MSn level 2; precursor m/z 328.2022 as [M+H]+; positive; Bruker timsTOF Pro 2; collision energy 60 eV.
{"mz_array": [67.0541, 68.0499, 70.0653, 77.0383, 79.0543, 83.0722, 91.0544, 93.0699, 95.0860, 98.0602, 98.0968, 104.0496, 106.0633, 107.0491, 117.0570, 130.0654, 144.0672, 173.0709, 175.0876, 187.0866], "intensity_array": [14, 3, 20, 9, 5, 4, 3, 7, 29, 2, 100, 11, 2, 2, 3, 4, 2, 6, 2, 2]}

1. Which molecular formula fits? C19H25N3O2
2. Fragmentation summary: 104.0496 C7H6N+, 98.0968 C6H12N+, 77.0383 C6H5+, 70.0653 C4H8N+, 67.0541 C5H7+
3. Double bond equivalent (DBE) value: 9
4. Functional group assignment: amide, tertiary amine, benzene ring, piperidine
5. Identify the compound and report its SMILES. CCN(CC(=O)N1CCCCC1c1nc2ccccc2o1)C1CC1
